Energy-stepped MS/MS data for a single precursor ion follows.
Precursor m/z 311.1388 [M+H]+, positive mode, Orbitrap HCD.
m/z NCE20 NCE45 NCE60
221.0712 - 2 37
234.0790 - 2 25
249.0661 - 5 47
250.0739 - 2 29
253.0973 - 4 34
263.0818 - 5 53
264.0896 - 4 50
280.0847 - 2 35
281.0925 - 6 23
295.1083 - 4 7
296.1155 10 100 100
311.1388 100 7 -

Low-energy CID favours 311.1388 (C18H19N2O3+), whereas high-energy CID favours 296.1155 (C17H16N2O3+).
- Exercise: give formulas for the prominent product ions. 296.1155 C17H16N2O3+, 281.0925 C16H13N2O3+, 280.0847 C16H12N2O3+, 264.0896 C16H12N2O2+, 263.0818 C16H11N2O2+, 253.0973 C15H13N2O2+, 250.0739 C15H10N2O2+, 249.0661 C15H9N2O2+
- Top-ranked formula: C18H18N2O3
- Proposed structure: COc1ccc(-c2ccnc3c(OC)ccc(N)c23)cc1OC
